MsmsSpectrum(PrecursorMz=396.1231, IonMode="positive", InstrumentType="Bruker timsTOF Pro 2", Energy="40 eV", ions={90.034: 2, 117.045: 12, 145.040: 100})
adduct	[M+H]+
formula	C20H18ClN5O2
rdbe	14
groups	amide, benzene ring, pyridine, imidazole, pyrimidine, aryl chloride
smiles	CCCN(Cc1nc2cc(Cl)ccc2c(=O)[nH]1)C(=O)c1ccn2ccnc2c1
